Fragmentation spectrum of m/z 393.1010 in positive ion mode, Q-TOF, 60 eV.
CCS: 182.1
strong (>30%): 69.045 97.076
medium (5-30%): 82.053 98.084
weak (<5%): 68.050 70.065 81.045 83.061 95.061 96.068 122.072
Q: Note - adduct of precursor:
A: [M+H]+
Q: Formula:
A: C15H16F4N4O2S
Q: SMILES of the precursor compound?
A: C1C(c2ncc[nH]2)N(C)CCN1S(=O)(=O)c1ccc(F)c(C(F)(F)F)c1
